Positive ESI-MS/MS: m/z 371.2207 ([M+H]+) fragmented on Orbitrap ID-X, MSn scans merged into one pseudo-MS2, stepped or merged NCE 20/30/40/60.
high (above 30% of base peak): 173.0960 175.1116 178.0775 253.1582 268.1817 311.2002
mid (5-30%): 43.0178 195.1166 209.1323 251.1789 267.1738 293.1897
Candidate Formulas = C17H31N4O3P (+0.1 ppm), C18H30F4O3 (+0.9 ppm), C23H30O4 (-2.7 ppm), C14H32FN4O4P (-3.0 ppm); 23 CHNOPSFCl formulas within 5 ppm
Formula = C23H30O4
Smiles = CC(=O)OC1(C(C)=O)CCC2C3C=C(C)C4=CC(=O)CCC4C3CCC21C
Name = Nomegestrol acetate
